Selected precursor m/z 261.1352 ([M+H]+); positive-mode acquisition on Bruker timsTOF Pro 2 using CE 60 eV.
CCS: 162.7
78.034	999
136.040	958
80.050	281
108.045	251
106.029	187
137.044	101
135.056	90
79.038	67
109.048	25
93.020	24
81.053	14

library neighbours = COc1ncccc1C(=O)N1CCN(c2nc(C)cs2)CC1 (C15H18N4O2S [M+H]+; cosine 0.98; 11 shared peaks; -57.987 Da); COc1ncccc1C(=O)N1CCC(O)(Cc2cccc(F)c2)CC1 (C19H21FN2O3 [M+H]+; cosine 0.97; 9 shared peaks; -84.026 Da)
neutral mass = 260.1273
formula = C13H16N4O2
fragments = 136.040 C7H6NO2+; 108.045 C6H6NO+; 106.029 C6H4NO+; 80.050 C5H6N+; 78.034 C5H4N+
smiles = c1(OC)ncccc1C(=O)NCCCn1ccnc1
name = N-[3-(1H-imidazol-1-yl)propyl]-2-methoxypyridine-3-carboxamide
